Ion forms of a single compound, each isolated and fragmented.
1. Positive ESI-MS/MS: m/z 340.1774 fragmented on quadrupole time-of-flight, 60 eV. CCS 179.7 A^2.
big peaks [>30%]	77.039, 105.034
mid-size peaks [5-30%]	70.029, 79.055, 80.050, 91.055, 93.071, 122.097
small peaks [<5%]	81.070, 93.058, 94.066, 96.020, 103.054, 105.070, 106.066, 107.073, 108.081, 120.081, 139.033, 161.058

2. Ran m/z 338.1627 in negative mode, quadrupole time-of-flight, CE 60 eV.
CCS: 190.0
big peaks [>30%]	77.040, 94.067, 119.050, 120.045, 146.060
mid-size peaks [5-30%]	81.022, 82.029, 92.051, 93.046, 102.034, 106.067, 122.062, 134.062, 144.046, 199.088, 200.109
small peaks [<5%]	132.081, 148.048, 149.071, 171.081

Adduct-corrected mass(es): 339.1701 from 340.1774 as [M+H]+; 339.1700 from 338.1627 as [M-H]-.
Formula: C18H21N5O2
Fragments: from the [M-H]- precursor, 146.060 C9H8NO-, 120.045 C7H6NO-, 119.050 C8H7O-, 94.067 C6H8N-, 77.040 C6H5-
Smiles: C1CN(C(=O)c2c[nH]nn2)CCC12CCN(C(=O)c1ccccc1)C2
